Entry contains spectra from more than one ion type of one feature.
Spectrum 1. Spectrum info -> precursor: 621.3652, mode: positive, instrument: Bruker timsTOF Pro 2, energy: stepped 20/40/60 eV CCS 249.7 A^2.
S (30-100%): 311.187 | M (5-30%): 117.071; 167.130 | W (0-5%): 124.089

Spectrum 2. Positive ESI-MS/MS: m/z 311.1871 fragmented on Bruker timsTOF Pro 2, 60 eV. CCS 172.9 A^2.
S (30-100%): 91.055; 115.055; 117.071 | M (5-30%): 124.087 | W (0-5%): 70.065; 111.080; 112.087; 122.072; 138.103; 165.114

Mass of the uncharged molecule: 310.1790 from 621.3652 as [2M+H]+, 310.1798 from 311.1871 as [M+H]+.
MolecularFormula: C18H22N4O. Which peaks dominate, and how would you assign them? from the [M+H]+ precursor, 124.087 C6H10N3+; 117.071 C9H9+; 115.055 C9H7+; 91.055 C7H7+; 70.065 C4H8N+. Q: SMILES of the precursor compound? c12ccccc1C(C(=O)N1CCn3c(nnc3C(C)C)C1)CC2.
